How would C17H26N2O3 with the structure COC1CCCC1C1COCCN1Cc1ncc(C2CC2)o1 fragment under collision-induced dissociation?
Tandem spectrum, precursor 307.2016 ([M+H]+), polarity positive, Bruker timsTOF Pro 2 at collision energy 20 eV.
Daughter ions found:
100.0761 46 C5H10NO+
122.0604 62 C7H8NO+
198.1491 4 C11H20NO2+
207.1131 65 C11H15N2O2+
275.1758 17 C16H23N2O2+
307.2021 100 C17H27N2O3+
Collision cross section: 173.6
